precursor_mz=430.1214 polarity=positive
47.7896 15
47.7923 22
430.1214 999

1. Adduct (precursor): [M+H]+
2. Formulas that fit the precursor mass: C24H19N3O3S (-1.4 ppm), C17H24N3O6PS (+4.1 ppm), C17H26Cl2FNO6 (+4.7 ppm); 117 CHNOPSFCl formulas within 5 ppm
3. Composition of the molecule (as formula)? C24H19N3O3S
4. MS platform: Orbitrap ID-X
5. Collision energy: NCE 20
